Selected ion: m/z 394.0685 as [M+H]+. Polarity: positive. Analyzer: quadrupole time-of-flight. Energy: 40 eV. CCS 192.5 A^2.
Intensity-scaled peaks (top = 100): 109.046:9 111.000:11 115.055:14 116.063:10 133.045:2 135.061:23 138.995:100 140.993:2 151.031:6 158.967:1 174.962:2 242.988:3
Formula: C19H17ClFNO3S
Smiles: O=C(NC1CC1c1ccc(F)cc1)C1(S(=O)(=O)c2ccc(Cl)cc2)CC1
